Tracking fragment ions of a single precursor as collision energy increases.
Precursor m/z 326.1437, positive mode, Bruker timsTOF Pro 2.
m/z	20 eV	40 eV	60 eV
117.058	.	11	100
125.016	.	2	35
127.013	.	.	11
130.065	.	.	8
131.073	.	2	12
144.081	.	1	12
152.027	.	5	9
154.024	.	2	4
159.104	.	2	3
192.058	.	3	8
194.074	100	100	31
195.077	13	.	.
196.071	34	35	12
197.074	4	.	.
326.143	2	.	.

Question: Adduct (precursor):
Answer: [M+H]+
Question: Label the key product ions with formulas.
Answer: 144.081 C10H10N+; 131.073 C9H9N+; 125.016 C7H6Cl+; 117.058 C8H7N+
Question: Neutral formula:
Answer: C16H21ClFN3O
Question: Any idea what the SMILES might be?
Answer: NC(=O)C1CC(F)CN1Cc1c(Cl)cccc1N1CCCC1
Question: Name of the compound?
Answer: (2S,4R)-1-{[2-chloro-6-(pyrrolidin-1-yl)phenyl]methyl}-4-fluoropyrrolidine-2-carboxamide
